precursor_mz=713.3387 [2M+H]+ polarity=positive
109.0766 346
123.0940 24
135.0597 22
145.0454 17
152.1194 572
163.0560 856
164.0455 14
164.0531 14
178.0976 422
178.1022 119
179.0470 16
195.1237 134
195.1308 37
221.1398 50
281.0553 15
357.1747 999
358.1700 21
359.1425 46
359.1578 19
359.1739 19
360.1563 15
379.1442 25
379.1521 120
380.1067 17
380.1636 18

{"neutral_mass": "356.1649", "formula": "C19H21FN4O2", "smiles": "c12ccc(F)cc1cc(C(C)NC(=O)N1CCCc3c(cnn3C)C1)o2", "instrument": "Bruker timsTOF Pro 2", "collision_energy": "60 eV", "ccs": "251.3"}
